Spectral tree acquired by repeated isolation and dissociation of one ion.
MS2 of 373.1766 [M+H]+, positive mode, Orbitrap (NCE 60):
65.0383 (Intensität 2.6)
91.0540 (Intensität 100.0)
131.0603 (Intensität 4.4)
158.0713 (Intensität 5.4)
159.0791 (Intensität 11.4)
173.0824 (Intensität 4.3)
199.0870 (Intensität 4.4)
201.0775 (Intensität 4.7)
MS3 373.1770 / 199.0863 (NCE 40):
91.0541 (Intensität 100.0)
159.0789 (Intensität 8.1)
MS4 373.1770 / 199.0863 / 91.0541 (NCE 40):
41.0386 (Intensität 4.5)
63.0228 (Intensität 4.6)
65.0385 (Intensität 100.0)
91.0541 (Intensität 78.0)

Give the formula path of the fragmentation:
C21H21N6O+, minus C9H10N4 gives C12H11N2O+, minus C5H4N2O gives C7H7+
formula: C21H20N6O
smiles: Cc1c(C(=O)NCc2ccc(-n3ccnc3)nc2)cnn1Cc1ccccc1
